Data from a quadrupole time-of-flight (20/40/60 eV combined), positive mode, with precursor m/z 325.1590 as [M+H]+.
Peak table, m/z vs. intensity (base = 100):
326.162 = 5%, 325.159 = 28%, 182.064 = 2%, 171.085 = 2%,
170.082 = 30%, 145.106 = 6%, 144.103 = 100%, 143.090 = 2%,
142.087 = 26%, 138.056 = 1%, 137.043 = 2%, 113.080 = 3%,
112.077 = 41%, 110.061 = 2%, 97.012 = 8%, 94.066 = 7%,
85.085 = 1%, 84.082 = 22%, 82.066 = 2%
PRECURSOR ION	C16H25N2O3S+
FRAGMENTS	170.082 C8H12NO3+, 144.103 C7H14NO2+, 142.087 C7H12NO2+, 112.077 C6H10NO+, 84.082 C5H10N+
DIAGNOSTIC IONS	84.082 = tetrahydropyridinium (piperidine type)
FORMULA	C16H24N2O3S
GROUPS	ester; methoxy; urea; piperidine; thiophene
SMILES	c1ccsc1CC(C)CNC(=O)N1CCC(C(=O)OC)CC1
NAME	methyl 1-{[2-methyl-3-(thiophen-2-yl)propyl]carbamoyl}piperidine-4-carboxylate
